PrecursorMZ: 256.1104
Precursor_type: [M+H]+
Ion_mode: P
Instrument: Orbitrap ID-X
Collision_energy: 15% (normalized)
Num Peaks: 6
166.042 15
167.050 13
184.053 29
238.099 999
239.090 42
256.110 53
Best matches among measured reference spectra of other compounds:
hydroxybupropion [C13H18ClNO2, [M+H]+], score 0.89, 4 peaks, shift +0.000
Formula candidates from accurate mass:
C8H15F2N3O4 (+0.2 ppm), C9H19FNO4P (-1.8 ppm), C13H18ClNO2 (+2.0 ppm), C10H19ClFNO3 (-2.5 ppm); 8 CHNOPSFCl formulas within 5 ppm
Molecular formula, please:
C13H18ClNO2
Into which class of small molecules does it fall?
Organoheterocyclic compounds / Oxazinanes
Structure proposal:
c1c(Cl)cccc1C1(O)OCC(C)(C)NC1C
Identify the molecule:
Radafaxine
